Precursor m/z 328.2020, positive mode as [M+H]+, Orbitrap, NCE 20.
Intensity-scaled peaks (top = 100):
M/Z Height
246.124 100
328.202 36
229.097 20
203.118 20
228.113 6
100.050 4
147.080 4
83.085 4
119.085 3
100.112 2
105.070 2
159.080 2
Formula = C19H25N3O2
Smiles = Cc1cccc(CCc2nc(CC(=O)NC3CCCCC3)no2)c1
